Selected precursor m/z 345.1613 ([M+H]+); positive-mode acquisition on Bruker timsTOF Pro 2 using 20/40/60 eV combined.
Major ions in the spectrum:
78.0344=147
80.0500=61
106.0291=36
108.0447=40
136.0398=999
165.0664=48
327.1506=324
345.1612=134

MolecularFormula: C19H21FN2O3. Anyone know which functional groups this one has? amide, alcohol, methoxy, benzene ring, pyridine, piperidine, aryl fluoride. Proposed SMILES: COc1ncccc1C(=O)N1CCC(O)(Cc2cccc(F)c2)CC1. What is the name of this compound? 4-[(3-fluorophenyl)methyl]-1-(2-methoxypyridine-3-carbonyl)piperidin-4-ol.
